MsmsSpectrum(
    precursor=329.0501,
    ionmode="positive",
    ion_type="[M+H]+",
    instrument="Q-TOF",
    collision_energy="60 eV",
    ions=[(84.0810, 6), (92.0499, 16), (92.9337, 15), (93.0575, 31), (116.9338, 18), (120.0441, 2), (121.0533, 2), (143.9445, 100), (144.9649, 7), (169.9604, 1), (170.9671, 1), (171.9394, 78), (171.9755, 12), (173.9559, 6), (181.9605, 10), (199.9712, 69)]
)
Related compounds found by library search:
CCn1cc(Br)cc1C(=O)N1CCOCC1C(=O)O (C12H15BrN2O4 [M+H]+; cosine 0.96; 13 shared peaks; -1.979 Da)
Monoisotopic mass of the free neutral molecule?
328.0423
MolecularFormula:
C13H17BrN2O3
State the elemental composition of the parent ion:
C13H18BrN2O3+
Can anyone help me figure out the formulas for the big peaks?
199.9712 C7H7BrNO+, 171.9394 C5H3BrNO+, 143.9445 C4H3BrN+, 93.0575 C6H7N+, 92.0499 C6H6N+
Which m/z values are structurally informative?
84.0810 = tetrahydropyridinium (piperidine type)
Resolved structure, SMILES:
CCn1cc(Br)cc1C(=O)N1CCCC(C(=O)O)C1
Which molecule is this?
1-(4-bromo-1-ethyl-1H-pyrrole-2-carbonyl)piperidine-3-carboxylic acid
